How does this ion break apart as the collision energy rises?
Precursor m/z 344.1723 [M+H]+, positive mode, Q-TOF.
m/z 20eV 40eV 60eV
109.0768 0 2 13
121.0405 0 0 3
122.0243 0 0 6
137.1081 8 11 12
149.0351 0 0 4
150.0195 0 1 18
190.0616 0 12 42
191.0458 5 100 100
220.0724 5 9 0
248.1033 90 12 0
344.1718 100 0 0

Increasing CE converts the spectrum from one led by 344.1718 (C17H22N5O3+) to one led by 191.0458 (C9H7N2O3+).
Fragments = 248.1033 C12H14N3O3+, 191.0458 C9H7N2O3+, 190.0616 C9H8N3O2+, 137.1081 C8H13N2+, 109.0768 C6H9N2+
Formula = C17H21N5O3
Smiles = Cc1cc(C)n(CCCNC(=O)c2c(C)oc3ncn(C)c(=O)c23)n1
